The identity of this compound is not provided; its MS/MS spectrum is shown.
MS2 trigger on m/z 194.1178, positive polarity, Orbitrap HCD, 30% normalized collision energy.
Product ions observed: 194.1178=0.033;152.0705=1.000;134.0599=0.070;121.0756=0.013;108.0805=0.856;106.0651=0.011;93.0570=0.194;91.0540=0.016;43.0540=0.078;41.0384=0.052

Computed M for [M+H]+: 194.1178 - 1.0073 = 193.1105
Exam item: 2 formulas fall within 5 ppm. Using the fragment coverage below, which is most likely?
C11H15NO2 +1.3 ppm, 99%
C8H16FNO3 -4.7 ppm, 6%
Assigned: C11H15NO2; ppm error +1.3; rings + double bonds 5.
Annotated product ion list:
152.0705 C8H10NO2+, loss of propene (C3H6)
134.0599 C8H8NO+, loss of C3H8O
108.0805 C7H10N+, loss of C4H6O2
93.0570 C6H7N+, loss of C5H9O2
43.0540 C3H7+, loss of C8H9NO2
41.0384 C3H5+, loss of C8H11NO2
Fragment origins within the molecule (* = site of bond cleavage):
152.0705 *Nc1cccc(C(=O)O)c1C
134.0599 *Nc1cccc(C(*)=O)c1C
108.0805 *Nc1cccc(*)c1C
The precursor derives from 2-methyl-3-[(propan-2-yl)amino]benzoic acid (C11H15NO2), SMILES Cc1c(NC(C)C)cccc1C(=O)O.
